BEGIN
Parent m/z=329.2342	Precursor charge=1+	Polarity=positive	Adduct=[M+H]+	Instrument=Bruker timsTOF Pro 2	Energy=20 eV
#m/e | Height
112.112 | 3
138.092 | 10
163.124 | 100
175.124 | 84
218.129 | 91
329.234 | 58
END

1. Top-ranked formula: C19H28N4O
2. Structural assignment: n1c(C)ccc(CNC(=O)N2CC3CCCC3C2)c1N1CCCC1
3. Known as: N-{[6-methyl-2-(pyrrolidin-1-yl)pyridin-3-yl]methyl}-octahydrocyclopenta[c]pyrrole-2-carboxamide
